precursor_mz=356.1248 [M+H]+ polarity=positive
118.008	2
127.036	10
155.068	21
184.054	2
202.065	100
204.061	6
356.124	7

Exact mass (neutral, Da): 355.1166
Formula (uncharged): C16H19F2N3O2S
Parent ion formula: C16H20F2N3O2S+
Compound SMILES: C(C1CCCO1)n1c(SC(CC)c2ccc(F)cc2F)n[nH]c1=O
Instrument: Bruker timsTOF Pro 2
Collision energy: 20 eV
Collision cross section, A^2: 175.8
